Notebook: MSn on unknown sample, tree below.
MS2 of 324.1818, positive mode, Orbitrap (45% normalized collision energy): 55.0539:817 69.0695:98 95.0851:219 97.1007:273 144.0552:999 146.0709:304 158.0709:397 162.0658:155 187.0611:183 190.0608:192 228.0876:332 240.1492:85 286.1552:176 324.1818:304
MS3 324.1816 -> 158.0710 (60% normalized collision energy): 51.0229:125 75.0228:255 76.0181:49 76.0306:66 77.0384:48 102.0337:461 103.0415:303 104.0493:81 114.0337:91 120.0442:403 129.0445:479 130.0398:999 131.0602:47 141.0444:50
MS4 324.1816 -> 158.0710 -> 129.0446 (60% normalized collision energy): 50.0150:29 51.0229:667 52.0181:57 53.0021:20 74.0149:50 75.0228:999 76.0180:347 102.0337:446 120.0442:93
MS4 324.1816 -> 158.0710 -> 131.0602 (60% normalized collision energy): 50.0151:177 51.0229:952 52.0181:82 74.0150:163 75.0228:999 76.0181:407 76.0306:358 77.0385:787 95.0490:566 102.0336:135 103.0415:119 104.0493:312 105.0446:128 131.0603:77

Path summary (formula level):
C18H22N5O+ -(C9H14N2O)-> C9H8N3+ -(CH3N)-> C8H5N2+
C18H22N5O+ -(C9H14N2O)-> C9H8N3+ -(CHN)-> C8H7N2+
ADDUCT: [M+H]+
FORMULA: C18H21N5O
NAME: N-(CYCLOHEXYLMETHYL)-4-(5-METHYL-1,3,4-OXADIAZOL-2-YL)PHTHALAZIN-1-AMINE
SMILES: Cc1nnc(-c2nnc(NCC3CCCCC3)c3ccccc23)o1
